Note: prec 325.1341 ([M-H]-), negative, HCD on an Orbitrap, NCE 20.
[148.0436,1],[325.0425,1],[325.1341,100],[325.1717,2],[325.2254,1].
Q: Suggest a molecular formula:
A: C14H22N4O3S
